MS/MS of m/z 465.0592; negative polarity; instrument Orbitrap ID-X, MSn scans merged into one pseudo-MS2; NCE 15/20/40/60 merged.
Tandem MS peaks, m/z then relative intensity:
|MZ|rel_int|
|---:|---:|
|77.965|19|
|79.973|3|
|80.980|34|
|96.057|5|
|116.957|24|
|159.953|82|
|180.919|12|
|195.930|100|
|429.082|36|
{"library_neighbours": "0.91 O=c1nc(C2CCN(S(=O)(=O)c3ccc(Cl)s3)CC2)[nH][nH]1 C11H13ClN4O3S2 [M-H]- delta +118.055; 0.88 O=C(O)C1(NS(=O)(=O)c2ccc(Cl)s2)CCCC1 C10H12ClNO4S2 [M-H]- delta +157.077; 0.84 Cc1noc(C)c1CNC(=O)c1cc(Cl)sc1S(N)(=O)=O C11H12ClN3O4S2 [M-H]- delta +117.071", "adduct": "[M+Cl]-", "candidate_formulas": "C17H23ClN4O3S2 (-0.5 ppm), C12H15ClF4N8O3 (+1.4 ppm), C16H21F3O8S (-2.6 ppm), C21H22Cl2F2O3 (-3.7 ppm); 154 CHNOPSFCl formulas within 5 ppm", "formula": "C17H23ClN4O3S2", "fragments": "429.082 C17H22ClN4O3S2-, 195.930 C4H3ClNO2S2-, 159.953 C4H2NO2S2-", "groups": "amide; sulfonamide; piperidine; thiophene; pyrazole; aryl chloride", "smiles": "Cc1cc(NC(=O)C2CCN(S(=O)(=O)c3ccc(Cl)s3)CC2)n(C(C)C)n1"}
